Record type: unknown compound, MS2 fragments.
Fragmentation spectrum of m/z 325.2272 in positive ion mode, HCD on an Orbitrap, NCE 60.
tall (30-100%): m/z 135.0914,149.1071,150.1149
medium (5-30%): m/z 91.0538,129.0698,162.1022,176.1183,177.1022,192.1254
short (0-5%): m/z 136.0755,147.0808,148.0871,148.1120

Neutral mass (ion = [M+H]+): 325.2272 - 1.0073 = 324.2199 Da.
Of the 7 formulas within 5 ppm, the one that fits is C21H28N2O (-0.7 ppm, RDBE 9).
Fragment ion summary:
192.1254 C11H16N2O+, loss of C10H13
177.1022 C10H13N2O+, loss of C11H16
150.1149 C9H14N2+, loss of C12H15O
149.1071 C9H13N2+, loss of C12H16O
148.1120 C10H14N+, loss of C11H15NO
147.0808 C10H11O+, loss of C11H18N2
136.0755 C8H10NO+, loss of C13H19N
129.0698 C10H9+, loss of C11H20N2O
91.0538 C7H7+, loss of C14H22N2O; benzyl/tropylium
Annotated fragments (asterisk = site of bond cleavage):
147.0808 *C(=O)CCCc1ccccc1
136.0755 *C(=O)Nc1ccc(*)cc1C
91.0538 *Cc1ccccc1
With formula C21H28N2O, the structure that explains the spectrum is CCN(CC)c1ccc(NC(=O)CCCc2ccccc2)c(C)c1.
